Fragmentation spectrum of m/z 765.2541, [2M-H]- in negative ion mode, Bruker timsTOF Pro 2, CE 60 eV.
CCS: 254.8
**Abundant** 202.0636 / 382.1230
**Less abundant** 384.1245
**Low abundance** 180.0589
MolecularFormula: C20H21N3O3S. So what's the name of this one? 4-{[(4,5-dicyclopropyl-4H-1,2,4-triazol-3-yl)sulfanyl]methyl}-6-ethyl-7-hydroxy-2H-chromen-2-one. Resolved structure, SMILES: CCc1cc2c(CSc3nnc(C4CC4)n3C3CC3)cc(=O)oc2cc1O.
